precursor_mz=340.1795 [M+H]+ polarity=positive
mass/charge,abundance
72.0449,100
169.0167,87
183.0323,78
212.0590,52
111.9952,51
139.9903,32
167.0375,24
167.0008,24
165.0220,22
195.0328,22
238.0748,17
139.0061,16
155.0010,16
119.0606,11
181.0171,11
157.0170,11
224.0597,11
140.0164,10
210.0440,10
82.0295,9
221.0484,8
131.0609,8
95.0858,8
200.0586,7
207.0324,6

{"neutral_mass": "339.1714", "formula": "C17H26ClN3O2", "fragments": "212.0590 C9H11ClN3O+; 183.0323 C8H8ClN2O+; 169.0167 C7H6ClN2O+; 167.0375 C8H8ClN2+; 167.0008 C7H4ClN2O+; 139.9903 C6H3ClNO+; 111.9952 C5H3ClN+; 72.0449 C3H6NO+", "smiles": "CN(C)C(=O)c1cnc(N2CCC(C(C)(C)C)C(O)C2)c(Cl)c1", "instrument": "Bruker timsTOF Pro 2", "collision_energy": "60 eV", "ccs": "184.9"}
